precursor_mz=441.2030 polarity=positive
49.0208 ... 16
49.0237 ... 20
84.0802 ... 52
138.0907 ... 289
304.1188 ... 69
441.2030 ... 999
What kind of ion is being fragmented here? [M+H]+
From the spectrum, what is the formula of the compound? C25H24N6O2
Annotate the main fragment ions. 304.1188 C17H14N5O+; 138.0907 C8H12NO+; 84.0802 C5H10N+
Based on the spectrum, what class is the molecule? Diphenylethers
Please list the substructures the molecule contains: amide, benzene ring, piperidine, pyrazole, pyrimidine
Proposed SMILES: C=CC(=O)N1CCCC(n2nc(-c3ccc(Oc4ccccc4)cc3)c3c(N)ncnc32)C1
Compound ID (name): Ibrutinib
Instrument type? Orbitrap ID-X
Collision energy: NCE 20%
